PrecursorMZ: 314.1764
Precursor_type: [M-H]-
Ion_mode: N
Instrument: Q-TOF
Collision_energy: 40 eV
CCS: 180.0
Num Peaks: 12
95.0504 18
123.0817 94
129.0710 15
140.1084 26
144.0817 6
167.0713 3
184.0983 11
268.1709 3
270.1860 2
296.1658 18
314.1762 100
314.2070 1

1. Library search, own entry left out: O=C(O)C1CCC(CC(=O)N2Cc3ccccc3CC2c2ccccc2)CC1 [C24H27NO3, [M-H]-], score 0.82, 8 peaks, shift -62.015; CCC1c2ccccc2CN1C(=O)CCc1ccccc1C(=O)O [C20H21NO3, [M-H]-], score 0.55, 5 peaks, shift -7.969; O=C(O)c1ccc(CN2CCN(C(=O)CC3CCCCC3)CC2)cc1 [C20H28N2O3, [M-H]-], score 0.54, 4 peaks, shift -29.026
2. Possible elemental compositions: C19H25NO3 (+0.7 ppm), C9H23F2N7O3 (+2.0 ppm), C15H21N7O (+9.3 ppm), C11H26FN3O6 (+9.9 ppm); 19 CHNOPSFCl formulas within 10 ppm
3. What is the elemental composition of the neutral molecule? C19H25NO3
4. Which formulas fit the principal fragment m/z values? 296.1658 C19H22NO2-; 140.1084 C8H14NO-; 123.0817 C8H11O-
5. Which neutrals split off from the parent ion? H2O (water) to 296.1658
6. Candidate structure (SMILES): Cc1ccc2c(c1)C(NC(=O)CC1CCC(C(=O)O)CC1)CC2
